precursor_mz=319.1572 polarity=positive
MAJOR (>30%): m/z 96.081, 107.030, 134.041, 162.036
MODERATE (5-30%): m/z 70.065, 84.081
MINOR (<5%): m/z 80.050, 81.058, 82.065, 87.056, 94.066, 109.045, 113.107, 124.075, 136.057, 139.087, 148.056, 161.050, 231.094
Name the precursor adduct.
[M+H]+
Monoisotopic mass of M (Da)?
318.1492
Give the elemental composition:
C16H19FN4O2
The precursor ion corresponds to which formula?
C16H20FN4O2+
Key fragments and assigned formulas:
162.036 C9H5FNO+; 134.041 C8H5FN+; 96.081 C6H10N+; 84.081 C5H10N+; 70.065 C4H8N+
Annotation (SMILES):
NC(=O)CN1CCC(NC(=O)c2cc3c(F)cccc3[nH]2)CC1
Instrument:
Bruker timsTOF Pro 2
Energy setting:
60 eV
Collision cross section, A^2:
180.2
